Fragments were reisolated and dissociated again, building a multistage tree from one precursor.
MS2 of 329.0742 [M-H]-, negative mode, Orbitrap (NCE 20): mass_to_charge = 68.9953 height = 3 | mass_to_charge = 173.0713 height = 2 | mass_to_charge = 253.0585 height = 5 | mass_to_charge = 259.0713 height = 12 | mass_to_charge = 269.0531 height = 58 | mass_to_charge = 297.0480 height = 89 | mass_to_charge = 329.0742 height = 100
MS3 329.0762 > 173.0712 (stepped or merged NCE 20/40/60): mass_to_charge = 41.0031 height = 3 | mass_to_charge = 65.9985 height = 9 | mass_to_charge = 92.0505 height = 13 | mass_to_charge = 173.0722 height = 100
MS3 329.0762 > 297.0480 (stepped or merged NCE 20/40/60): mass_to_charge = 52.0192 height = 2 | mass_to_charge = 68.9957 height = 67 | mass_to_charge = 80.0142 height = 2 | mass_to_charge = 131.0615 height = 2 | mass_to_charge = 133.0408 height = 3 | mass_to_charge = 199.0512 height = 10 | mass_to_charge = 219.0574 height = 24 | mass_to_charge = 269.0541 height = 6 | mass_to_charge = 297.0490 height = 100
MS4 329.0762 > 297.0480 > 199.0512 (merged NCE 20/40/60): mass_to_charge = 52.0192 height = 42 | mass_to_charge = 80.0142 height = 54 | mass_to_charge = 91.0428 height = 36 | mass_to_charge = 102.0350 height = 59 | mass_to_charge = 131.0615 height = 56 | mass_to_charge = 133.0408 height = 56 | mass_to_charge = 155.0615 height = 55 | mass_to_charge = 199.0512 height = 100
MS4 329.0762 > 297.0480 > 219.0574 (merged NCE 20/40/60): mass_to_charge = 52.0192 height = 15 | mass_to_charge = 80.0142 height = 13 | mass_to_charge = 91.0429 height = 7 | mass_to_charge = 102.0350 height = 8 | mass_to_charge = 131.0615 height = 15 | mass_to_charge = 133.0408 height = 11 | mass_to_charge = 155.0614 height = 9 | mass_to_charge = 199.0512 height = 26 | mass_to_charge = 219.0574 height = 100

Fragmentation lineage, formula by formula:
C14H12F3N2O4- -(C4H3F3O3)-> C10H9N2O-
C14H12F3N2O4- -(CH4O)-> C13H8F3N2O3- -(C2HF3O)-> C11H7N2O2-
FORMULA: C14H13F3N2O4
SMILES: COC(=O)C(O)(c1c(C)[nH]n(-c2ccccc2)c1=O)C(F)(F)F
